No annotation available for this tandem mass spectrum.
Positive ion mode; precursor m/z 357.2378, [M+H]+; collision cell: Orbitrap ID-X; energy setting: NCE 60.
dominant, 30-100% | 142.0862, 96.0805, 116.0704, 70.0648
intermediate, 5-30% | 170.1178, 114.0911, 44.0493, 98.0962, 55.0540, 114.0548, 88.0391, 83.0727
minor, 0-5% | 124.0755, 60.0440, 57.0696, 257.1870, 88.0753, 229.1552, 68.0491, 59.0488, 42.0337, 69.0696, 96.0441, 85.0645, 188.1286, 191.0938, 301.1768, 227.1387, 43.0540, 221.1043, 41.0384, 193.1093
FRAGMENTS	142.0862 C7H12NO2+, 116.0704 C5H10NO2+, 96.0805 C6H10N+
FORMULA	C18H32N2O5
GROUPS	ester; tertiary amine; carbamate; piperidine
SMILES	CCOC(=O)CN1CCC(OC2CC(NC(=O)OC(C)(C)C)C2)CC1
